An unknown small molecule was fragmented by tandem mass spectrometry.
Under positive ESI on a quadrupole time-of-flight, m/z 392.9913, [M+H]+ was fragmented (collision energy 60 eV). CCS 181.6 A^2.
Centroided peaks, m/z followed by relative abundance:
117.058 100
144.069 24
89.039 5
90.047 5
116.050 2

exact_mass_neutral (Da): 391.9830. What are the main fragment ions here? 144.069 C9H8N2+, 90.047 C7H6+, 89.039 C7H5+. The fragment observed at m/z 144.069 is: C9H8N2+. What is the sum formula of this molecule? C16H13BrN2O3S. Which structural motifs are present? methoxy, sulfonamide, benzene ring, pyridine, aryl bromide. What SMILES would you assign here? COc1cc(S(=O)(=O)Nc2cnc3ccccc3c2)ccc1Br.
